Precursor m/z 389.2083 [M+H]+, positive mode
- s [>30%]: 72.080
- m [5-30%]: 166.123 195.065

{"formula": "C21H28N2O5", "rdbe": "9", "groups": "amide; methoxy; tertiary amine; benzene ring", "smiles": "c1(CNC(=O)c2cc(OC)c(OC)c(OC)c2)ccc(OCCN(C)C)cc1", "name": "trimethobenzamide", "instrument": "Orbitrap ID-X", "collision_energy": "NCE 30"}
